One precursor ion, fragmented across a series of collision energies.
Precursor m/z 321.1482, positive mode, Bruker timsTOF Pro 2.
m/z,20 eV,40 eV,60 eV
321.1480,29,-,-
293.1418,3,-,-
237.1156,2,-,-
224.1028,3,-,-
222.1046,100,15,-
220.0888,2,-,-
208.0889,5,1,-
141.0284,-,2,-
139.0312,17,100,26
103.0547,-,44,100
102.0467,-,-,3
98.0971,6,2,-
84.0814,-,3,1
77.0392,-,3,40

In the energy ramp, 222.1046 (C13H17ClN+) starts as the base peak and 103.0547 (C8H7+) ends as it.
What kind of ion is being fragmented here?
[M+H]+
Interpreted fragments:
222.1046 C13H17ClN+, 139.0312 C8H8Cl+, 103.0547 C8H7+, 77.0392 C6H5+
Determine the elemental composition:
C16H21ClN4O
Resolved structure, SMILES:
OCc1cn(C2CCCN(CCc3ccc(Cl)cc3)C2)nn1
